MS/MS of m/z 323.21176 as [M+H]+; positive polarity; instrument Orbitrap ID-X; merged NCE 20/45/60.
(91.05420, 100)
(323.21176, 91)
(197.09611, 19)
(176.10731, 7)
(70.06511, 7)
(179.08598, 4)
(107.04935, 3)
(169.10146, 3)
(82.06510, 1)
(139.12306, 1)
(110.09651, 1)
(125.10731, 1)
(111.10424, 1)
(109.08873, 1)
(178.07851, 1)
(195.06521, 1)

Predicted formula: C21H26N2O. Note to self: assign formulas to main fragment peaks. 197.09611 C14H13O+, 91.05420 C7H7+, 70.06511 C4H8N+. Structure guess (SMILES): c1ccc(COc2ccccc2CNC2CN3CCC2CC3)cc1.
